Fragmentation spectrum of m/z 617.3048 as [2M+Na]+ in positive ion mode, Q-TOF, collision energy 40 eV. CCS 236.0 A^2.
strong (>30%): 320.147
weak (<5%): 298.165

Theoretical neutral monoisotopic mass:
297.1576
Determine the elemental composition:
C15H23NO5
Fragment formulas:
320.147 C15H23NNaO5+
